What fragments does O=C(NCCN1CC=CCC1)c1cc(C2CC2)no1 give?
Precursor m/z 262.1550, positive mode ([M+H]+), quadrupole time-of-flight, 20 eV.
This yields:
mz,intensity,formula
72.0448,23,C3H6NO+
84.0811,102,C5H10N+
108.0450,45,C6H6NO+
110.0971,31,C7H12N+
179.0822,999,C9H11N2O2+
208.1087,281,C10H14N3O2+
262.1554,957,C14H20N3O2+
